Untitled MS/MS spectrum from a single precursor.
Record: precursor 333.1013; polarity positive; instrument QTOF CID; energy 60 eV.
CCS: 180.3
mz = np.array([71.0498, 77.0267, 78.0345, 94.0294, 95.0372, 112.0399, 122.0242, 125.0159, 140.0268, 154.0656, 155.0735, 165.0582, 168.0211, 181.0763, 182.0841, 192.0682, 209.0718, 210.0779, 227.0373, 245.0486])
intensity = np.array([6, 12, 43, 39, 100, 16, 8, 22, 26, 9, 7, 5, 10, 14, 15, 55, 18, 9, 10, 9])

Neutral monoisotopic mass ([M+H]+): 333.1013 - 1.0073 = 332.0940 Da
formula_candidates=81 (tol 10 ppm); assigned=C17H17ClN2O3; error=+3.8 ppm; rdbe=10
Subformula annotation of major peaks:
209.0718 C13H9N2O+, loss of C4H9ClO2
192.0682 C13H8N2+, loss of C4H10ClO3
182.0841 C12H10N2+, loss of C5H8ClO3
140.0268 C7H7ClN+, loss of C10H11NO3
125.0159 C7H6Cl+, loss of C10H12N2O3; chlorobenzyl
94.0294 C5H4NO+, loss of C12H14ClNO2
78.0345 C5H4N+, loss of C12H14ClNO3
Identified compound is N-(5-chloro-2-methylphenyl)-2-(oxolan-3-yloxy)pyridine-4-carboxamide; C17H17ClN2O3; Cc1ccc(Cl)cc1NC(=O)c1ccnc(OC2CCOC2)c1
